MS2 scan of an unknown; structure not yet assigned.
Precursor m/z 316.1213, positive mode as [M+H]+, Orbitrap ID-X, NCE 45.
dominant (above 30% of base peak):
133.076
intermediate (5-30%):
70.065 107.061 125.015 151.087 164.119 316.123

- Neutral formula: C17H18ClN3O
- What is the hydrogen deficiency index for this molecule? 10
- Which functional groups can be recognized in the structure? amide; benzene ring; pyridine; aryl chloride
- Annotated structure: CN(C(=O)Cc1ccccc1Cl)C1CN(c2ccccn2)C1
